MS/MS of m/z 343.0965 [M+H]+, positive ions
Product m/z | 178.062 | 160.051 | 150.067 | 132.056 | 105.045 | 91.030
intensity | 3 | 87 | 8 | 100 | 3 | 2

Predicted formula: C17H15ClN4O2
Assign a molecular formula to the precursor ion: C17H16ClN4O2+
Write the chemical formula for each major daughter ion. 160.051 C8H6N3O+; 132.056 C7H6N3+
Ring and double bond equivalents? 12
Which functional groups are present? amide, benzene ring, pyridine, imidazole, aryl chloride
Identify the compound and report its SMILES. CC1CN(C(=O)c2ccnc3c2ncn3C)c2cccc(Cl)c2O1
MS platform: Bruker timsTOF Pro 2
Collision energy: 40 eV
CCS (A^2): 179.1
